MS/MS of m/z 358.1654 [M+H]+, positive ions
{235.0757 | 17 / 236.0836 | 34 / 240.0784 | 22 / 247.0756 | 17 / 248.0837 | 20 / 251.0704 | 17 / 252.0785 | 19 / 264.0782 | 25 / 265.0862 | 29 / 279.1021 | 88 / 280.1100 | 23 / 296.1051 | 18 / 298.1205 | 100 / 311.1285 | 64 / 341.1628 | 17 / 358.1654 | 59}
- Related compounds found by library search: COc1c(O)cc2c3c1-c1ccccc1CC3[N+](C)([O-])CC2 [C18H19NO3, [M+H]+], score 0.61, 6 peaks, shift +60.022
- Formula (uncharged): C20H23NO5
- Which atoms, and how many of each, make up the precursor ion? C20H24NO5+
- Determine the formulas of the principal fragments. 311.1285 C19H19O4+, 298.1205 C18H18O4+, 279.1021 C18H15O3+, 265.0862 C17H13O3+, 236.0836 C16H12O2+
- So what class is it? Alkaloids and derivatives > Aporphines
- Proposed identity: Rogersine beta-N-oxide
- Deduced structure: COc1cc2c(cc1O)CC1c3c(cc(OC)c(OC)c3-2)CC[N+]1(C)[O-]
- Which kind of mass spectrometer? Orbitrap ID-X
- CE: NCE 20/30/60 merged
